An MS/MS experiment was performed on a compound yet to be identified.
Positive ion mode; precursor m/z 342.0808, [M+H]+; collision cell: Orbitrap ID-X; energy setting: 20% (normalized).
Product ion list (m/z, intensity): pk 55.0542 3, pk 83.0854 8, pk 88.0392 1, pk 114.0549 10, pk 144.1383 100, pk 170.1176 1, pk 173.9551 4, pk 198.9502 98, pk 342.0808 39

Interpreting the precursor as [M+H]+ gives M = 342.0808 - 1.0073, i.e. 341.0735 Da.
Elemental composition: C14H20BrN3O2, -1.1 ppm, RDBE 6.
Fragment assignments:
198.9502 C6H4BrN2O+, loss of C8H17NO
144.1383 C8H18NO+, loss of C6H3BrN2O
114.0549 C5H8NO2+, loss of C9H13BrN2
83.0854 C6H11+, loss of C8H10BrN3O2
Portions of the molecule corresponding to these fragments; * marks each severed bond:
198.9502 *C(=O)Nc1ccncc1Br
144.1383 *N1CCOCC1CC(C)C
114.0549 *C(=O)N1CCOCC1*
83.0854 *CC(*)CC(C)C
Best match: CC(C)CC1COCCN1C(=O)Nc1ccncc1Br [C14H20BrN3O2]
